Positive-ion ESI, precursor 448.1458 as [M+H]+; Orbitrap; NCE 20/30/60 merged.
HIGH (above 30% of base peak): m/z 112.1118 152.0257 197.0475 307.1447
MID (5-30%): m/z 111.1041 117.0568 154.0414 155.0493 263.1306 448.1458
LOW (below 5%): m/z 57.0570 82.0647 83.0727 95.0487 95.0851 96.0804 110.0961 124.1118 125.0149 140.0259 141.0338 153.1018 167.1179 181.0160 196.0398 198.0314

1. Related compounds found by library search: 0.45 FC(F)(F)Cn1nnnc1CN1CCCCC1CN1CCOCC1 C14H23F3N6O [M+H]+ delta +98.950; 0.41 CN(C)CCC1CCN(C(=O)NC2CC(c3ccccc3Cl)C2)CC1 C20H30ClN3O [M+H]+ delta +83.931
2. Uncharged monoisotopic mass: 447.1383
3. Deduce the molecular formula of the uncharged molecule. C22H26ClN3O3S
4. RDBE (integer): 11
5. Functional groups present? amide; aniline nitrogen; sulfonamide; benzene ring; aryl chloride
6. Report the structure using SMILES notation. Cc1cc(Cl)ccc1N(CC(=O)NN=C1CCCCCC1)S(=O)(=O)c1ccccc1
7. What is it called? N-(4-chloro-2-methylphenyl)-N-[2-(2-cycloheptylidenehydrazino)-2-oxoethyl]benzenesulfonamide
